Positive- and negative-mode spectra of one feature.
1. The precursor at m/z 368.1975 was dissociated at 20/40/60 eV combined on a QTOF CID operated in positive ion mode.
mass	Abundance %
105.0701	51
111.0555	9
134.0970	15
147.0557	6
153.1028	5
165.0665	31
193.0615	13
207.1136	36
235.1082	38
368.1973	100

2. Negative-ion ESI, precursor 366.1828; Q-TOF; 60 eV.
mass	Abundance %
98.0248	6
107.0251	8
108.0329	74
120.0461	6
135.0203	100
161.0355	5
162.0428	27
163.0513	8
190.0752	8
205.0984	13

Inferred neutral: 367.1902 from 368.1975 as [M+H]+, 367.1901 from 366.1828 as [M-H]-
1. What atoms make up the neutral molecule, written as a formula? C21H25N3O3
2. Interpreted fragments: from the [M+H]+ precursor, 235.1082 C12H15N2O3+; 207.1136 C11H15N2O2+; 165.0665 C8H9N2O2+; 134.0970 C9H12N+; 105.0701 C8H9+
3. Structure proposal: CCCn1cc(NC(=O)C2CC(=O)N(CCc3ccccc3)C2)ccc1=O
4. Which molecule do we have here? 5-oxo-N-(6-oxo-1-propyl-1,6-dihydropyridin-3-yl)-1-(2-phenylethyl)pyrrolidine-3-carboxamide
